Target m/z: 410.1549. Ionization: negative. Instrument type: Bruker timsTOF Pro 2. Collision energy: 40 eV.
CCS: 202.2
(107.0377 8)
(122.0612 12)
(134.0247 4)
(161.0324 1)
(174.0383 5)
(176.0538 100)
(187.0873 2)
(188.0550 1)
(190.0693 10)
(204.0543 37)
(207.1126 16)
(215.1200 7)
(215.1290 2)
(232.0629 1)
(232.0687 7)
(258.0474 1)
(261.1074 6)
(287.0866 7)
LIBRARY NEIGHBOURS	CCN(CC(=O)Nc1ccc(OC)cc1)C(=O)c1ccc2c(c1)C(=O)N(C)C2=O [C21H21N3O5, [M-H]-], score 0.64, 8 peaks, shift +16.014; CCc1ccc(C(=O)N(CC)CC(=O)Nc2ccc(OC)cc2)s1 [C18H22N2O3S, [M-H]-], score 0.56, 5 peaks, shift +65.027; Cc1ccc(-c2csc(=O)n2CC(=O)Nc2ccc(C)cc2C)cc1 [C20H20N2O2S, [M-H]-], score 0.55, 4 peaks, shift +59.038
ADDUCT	[M-H]-
FORMULA	C22H25N3O3S
PRECURSOR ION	C22H24N3O3S-
FRAGMENTS	287.0866 C15H15N2O2S-; 207.1126 C11H15N2O2-; 176.0538 C10H10NS-; 122.0612 C7H8NO-; 107.0377 C6H5NO-
SMILES	CCN(CC(=O)Nc1cccc(OC)c1)C(=O)c1sc2nc(C)cc(C)c2c1C
